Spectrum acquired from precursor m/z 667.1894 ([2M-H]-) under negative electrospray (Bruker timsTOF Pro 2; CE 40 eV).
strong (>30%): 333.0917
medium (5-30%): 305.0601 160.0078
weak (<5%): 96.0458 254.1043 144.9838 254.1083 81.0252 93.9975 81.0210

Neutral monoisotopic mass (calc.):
334.0987
Formula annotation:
C16H18N2O4S
Which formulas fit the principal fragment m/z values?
333.0917 C16H17N2O4S-, 305.0601 C14H13N2O4S-, 160.0078 C5H6NO3S-, 96.0458 C5H6NO-
How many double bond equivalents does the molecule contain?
9
Compound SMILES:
C1CCC1(NC(=O)c1ccc(S(=O)(=O)NC)o1)c1ccccc1
